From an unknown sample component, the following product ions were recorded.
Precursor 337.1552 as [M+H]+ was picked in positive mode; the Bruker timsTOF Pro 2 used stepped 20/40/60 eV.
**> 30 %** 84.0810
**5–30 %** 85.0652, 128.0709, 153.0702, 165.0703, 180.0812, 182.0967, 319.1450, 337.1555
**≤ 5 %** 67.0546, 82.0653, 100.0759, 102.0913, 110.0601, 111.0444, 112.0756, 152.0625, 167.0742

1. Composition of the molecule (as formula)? C20H20N2O3
2. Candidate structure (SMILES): O=C(Nc1ccc2c(c1)Cc1ccccc1-2)C(=O)N1CCCC1CO
